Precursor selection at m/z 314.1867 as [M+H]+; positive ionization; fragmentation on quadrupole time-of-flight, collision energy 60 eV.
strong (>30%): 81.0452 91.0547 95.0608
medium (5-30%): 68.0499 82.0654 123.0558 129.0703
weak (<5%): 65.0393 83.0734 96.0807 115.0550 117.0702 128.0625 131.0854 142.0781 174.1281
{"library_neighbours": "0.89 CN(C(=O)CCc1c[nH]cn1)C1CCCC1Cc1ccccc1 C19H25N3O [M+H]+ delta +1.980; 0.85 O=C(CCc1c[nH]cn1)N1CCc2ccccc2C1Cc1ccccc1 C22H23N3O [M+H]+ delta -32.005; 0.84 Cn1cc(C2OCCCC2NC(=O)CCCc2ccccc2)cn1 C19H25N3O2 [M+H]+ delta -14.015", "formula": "C18H23N3O2", "fragments": "95.0608 C5H7N2+, 91.0547 C7H7+, 81.0452 C4H5N2+", "smiles": "O=C(CCc1c[nH]cn1)N1CCCC1(CO)Cc1ccccc1"}
